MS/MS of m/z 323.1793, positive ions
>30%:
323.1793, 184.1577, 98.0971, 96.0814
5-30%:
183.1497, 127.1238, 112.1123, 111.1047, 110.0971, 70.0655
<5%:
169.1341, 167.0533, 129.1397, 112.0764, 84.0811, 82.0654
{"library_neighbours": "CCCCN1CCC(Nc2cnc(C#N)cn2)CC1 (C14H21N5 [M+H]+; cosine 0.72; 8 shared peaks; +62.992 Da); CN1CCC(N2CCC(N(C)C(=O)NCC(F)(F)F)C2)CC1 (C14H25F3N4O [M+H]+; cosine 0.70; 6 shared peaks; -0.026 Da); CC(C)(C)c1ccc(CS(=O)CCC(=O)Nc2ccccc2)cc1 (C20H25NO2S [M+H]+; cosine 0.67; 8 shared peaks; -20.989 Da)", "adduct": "[M+H]+", "formula": "C17H26N2O2S", "diagnostic_ions": "84.0811 = tetrahydropyridinium (piperidine type)", "smiles": "CSc1ccc(OC(C)C(=O)NCC2CCCN(C)C2)cc1", "instrument": "Bruker timsTOF Pro 2", "collision_energy": "stepped 20/40/60 eV", "ccs": "170.4"}
